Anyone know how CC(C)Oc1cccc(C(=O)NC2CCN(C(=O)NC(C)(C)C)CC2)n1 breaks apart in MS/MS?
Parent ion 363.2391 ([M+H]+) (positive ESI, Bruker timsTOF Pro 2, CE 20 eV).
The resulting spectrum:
high	222.1243 [C11H16N3O2+]	248.1036 [C12H14N3O3+]	264.1710 [C14H22N3O2+]	265.1299 [C12H17N4O3+]	290.1503 [C15H20N3O3+]	307.1768 [C15H23N4O3+]	363.2394 [C19H31N4O3+]
mid	84.0817 [C5H10N+]	246.1607 [C14H20N3O+]	321.1924 [C16H25N4O3+]
low	163.0872 [C9H11N2O+]	204.1138 [C11H14N3O+]	205.0982 [C11H13N2O2+]
CCS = 192.8
